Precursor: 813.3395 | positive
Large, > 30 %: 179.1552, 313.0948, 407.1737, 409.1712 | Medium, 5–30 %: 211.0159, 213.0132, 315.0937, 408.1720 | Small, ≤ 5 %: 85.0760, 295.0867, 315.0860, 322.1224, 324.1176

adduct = [2M+H]+
neutral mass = 406.1659
formula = C21H27ClN2O4
fragments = 407.1737 C21H28ClN2O4+, 313.0948 C14H18ClN2O4+, 211.0159 C10H8ClO3+, 179.1552 C11H19N2+, 85.0760 C4H9N2+
groups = amide; benzene ring; piperazine; aryl chloride
smiles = CC(=O)N1CCN(C(=O)c2cc(Cl)c3c(c2)OCCCO3)CC12CCCCC2
name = 1-[4-(9-chloro-3,4-dihydro-2H-1,5-benzodioxepine-7-carbonyl)-1,4-diazaspiro[5.5]undecan-1-yl]ethan-1-one
instrument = Bruker timsTOF Pro 2
collision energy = 40 eV
ccs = 284.1
